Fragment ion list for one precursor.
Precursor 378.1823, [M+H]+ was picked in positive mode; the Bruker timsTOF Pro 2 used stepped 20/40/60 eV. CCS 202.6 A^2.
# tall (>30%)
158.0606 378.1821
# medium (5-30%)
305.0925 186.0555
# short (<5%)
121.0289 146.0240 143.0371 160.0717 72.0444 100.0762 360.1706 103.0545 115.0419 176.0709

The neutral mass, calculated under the [M+H]+ assumption, is 378.1823 - 1.0073 = 377.1750 Da.
Entry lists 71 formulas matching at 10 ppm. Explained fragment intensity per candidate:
C19H24FN3O4 -0.2 ppm, 84%
C20H28NO4P -1.5 ppm, 83%
C22H23N3O3 +2.9 ppm, 99%
C17H24ClN7O +5.1 ppm, 92%
Fragments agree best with C22H23N3O3, which has 13 rings plus double bonds and a +2.9 ppm error.
Reading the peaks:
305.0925 C18H13N2O3+, loss of diethylamine (C4H11N)
186.0555 C11H8NO2+, loss of C11H16N2O
158.0606 C10H8NO+, loss of C12H16N2O2
146.0240 C8H4NO2+, loss of C14H20N2O
Which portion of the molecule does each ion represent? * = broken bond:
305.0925 *C(=O)c1ccc(NC(=O)c2ccc3cc(OC)ccc3n2)cc1
186.0555 *C(=O)c1ccc2cc(OC)ccc2n1
158.0606 *c1ccc2cc(OC)ccc2n1
146.0240 *C(=O)Nc1ccc(C(*)=O)cc1
The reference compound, CCN(CC)C(=O)c1ccc(NC(=O)c2ccc3cc(OC)ccc3n2)cc1, has the formula C22H23N3O3.
